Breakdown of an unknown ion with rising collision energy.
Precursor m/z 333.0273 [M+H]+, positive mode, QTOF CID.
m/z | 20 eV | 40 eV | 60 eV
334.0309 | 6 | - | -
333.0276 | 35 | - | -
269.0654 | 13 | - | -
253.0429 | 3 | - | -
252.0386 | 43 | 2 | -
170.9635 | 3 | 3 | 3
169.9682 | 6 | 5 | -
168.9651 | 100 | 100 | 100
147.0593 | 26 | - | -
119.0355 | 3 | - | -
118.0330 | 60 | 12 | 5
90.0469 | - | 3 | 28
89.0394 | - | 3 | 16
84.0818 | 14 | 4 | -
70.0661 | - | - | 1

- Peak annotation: 168.9651 C7H6Br+; 147.0593 C5H11N2OS+; 118.0330 C4H8NOS+; 90.0469 C7H6+; 89.0394 C7H5+; 84.0818 C5H10N+
- Which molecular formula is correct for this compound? C12H17BrN2O2S
- Top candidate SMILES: NCC1CCCN1S(=O)(=O)Cc1ccc(Br)cc1
